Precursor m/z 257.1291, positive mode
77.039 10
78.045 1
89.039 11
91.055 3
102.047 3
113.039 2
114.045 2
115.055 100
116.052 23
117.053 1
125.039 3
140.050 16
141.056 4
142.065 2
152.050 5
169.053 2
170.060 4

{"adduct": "[M+H]+", "candidate_formulas": "C15H16N2O2 (+2.5 ppm), C10H16F4N2O (+7.6 ppm), C10H22FO4P (-8.4 ppm), C11H22ClFO3 (-9.1 ppm); 18 CHNOPSFCl formulas within 10 ppm", "formula": "C15H16N2O2", "precursor_ion": "C15H17N2O2+", "fragments": "170.060 C11H8NO+; 152.050 C11H6N+; 140.050 C10H6N+; 77.039 C6H5+", "smiles": "CC(C)NC(=O)c1ccc(Oc2ccccc2)cn1", "instrument": "Bruker timsTOF Pro 2", "collision_energy": "60 eV", "ccs": "164.2"}
